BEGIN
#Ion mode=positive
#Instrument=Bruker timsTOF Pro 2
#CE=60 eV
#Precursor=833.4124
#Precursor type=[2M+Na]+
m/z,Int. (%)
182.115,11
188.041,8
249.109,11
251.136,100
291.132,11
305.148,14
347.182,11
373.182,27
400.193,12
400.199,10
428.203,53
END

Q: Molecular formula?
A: C18H27N7O4
Q: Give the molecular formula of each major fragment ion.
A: 291.132 C13H20N2NaO4+, 249.109 C10H13N6O2+, 182.115 C8H17NNaO2+
Q: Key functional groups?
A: ester; amide; piperidine
Q: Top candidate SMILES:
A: n1nnc2n1CC(C(=O)N(C)CC(=O)N1CCC(C(=O)OCC)CC1)=C(C)N2C
